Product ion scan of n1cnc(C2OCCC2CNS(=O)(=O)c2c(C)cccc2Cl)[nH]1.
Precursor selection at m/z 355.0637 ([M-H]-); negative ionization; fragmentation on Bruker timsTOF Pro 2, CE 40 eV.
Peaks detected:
77.9663 -> I=22 [NO2S-] | 108.0576 -> I=14 [C5H6N3-] | 120.0456 -> I=12 | 138.0675 -> I=2 [C6H8N3O-] | 140.0273 -> I=5 | 141.0017 -> I=3 [C6H5O2S-] | 168.0121 -> I=20 [C7H6NO2S-] | 203.9891 -> I=100 [C7H7ClNO2S-]
CCS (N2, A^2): 174.0
